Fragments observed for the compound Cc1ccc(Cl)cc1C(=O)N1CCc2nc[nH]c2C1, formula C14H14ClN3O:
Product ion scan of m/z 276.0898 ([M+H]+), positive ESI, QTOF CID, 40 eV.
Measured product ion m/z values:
80.050 55
89.039 6
91.055 3
95.061 11
99.001 3
107.061 76
125.016 100
127.032 8
153.011 99
170.038 7
Ion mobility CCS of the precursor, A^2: 170.6
